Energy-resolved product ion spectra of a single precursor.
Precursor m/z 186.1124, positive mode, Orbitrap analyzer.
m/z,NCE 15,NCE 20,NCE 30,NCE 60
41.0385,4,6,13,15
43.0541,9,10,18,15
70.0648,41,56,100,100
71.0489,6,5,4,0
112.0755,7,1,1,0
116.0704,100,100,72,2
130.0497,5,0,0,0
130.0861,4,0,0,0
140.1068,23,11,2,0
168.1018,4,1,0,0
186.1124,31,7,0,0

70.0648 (C4H8N+) becomes the base peak at high energy, while 116.0704 (C5H10NO2+) holds that role at low energy.
By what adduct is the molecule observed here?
[M+H]+
Predicted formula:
C9H15NO3
Identify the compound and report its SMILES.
CC(C)C(=O)N1CCCC1C(=O)O
Chemical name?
1-(2-methylpropanoyl)pyrrolidine-2-carboxylic acid
